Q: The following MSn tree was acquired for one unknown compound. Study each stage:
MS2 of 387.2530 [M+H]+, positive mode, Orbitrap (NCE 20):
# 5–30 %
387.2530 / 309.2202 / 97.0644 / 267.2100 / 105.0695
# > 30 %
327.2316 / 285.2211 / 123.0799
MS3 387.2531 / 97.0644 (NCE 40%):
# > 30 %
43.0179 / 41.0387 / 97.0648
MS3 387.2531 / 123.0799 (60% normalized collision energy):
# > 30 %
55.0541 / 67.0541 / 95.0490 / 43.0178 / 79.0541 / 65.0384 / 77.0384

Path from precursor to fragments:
C24H35O4+, minus C18H26O3 gives C6H9O+
C24H35O4+, minus C16H24O3 gives C8H11O+
- Top-ranked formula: C24H34O4
- What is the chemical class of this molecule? Steroids and steroid derivatives / Pregnane steroids
- Proposed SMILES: C12(C)CCC3C(CC(C)C4=CC(=O)CCC43C)C1CCC2(OC(C)=O)C(C)=O
- Identify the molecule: Medroxyprogesterone Acetate,(S)
